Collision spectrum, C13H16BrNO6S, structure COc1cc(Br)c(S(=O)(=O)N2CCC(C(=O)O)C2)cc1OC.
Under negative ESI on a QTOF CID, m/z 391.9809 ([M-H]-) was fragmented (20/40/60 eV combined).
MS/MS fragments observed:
m/z = 391.9808,347.9922,293.9435,291.9293,196.9789,149.0116,78.9189
Abund = 70,100,7,7,4,2,43
label = C13H15BrNO6S-,C12H15BrNO4S-,C8H9BrNO4S-,C8H7BrNO4S-,-,-,Br-
